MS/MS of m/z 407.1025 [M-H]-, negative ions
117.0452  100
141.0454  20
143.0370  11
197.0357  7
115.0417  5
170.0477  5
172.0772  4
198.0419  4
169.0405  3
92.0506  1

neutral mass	408.1102
formula	C20H17ClN6O2
fragments	197.0357 C11H5N2O2-, 172.0772 C11H10NO-, 143.0370 C7H3N4-
groups	amide, benzene ring, aryl chloride
smiles	CCc1onc(-c2ccccc2Cl)c1C(=O)NCc1nnnn1-c1ccccc1
instrument	Bruker timsTOF Pro 2
collision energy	60 eV
ccs	196.5
